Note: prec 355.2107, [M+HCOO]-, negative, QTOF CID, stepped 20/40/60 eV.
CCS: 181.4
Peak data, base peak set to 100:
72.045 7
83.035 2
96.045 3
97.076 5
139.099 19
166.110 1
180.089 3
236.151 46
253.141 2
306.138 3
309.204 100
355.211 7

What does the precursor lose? CH2O2 (formic acid from the adduct) to 309.204. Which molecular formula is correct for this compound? C14H26N6O2. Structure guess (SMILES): CNC(=O)CC1(O)CCCN(Cc2nnnn2C(C)(C)C)C1.
